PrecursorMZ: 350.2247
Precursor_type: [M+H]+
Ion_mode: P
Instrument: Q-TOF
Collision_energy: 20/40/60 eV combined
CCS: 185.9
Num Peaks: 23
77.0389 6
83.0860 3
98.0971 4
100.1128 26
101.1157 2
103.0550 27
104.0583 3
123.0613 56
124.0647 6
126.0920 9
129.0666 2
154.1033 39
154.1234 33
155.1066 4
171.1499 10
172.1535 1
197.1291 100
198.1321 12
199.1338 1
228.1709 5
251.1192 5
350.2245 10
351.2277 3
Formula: C19H28FN3O2
Structure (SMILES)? CC(c1ccccc1F)N(C)C(=O)NCCC(=O)N1CCCCCC1
What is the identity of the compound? 1-[3-(azepan-1-yl)-3-oxopropyl]-3-[1-(2-fluorophenyl)ethyl]-3-methylurea
